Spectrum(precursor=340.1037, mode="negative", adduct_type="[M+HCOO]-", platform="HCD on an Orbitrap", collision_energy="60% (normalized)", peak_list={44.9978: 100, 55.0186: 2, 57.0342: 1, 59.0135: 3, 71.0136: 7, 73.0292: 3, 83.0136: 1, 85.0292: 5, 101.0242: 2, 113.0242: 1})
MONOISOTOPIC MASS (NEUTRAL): 295.1056. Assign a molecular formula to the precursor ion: C15H18NO8-. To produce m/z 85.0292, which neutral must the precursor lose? C11H13NO6. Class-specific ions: 59.0135 = acetate or sugar cross-ring ion. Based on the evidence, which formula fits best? C14H17NO6. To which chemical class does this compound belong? Organic oxygen compounds > Organooxygen compounds > Carbohydrates and carbohydrate conjugates. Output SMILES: N#CC(OC1OC(CO)C(O)C(O)C1O)c1ccccc1. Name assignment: Prulaurasin. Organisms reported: Passiflora edulis, Sambucus nigra, Perilla frutescens, Prunus serotina, among others.
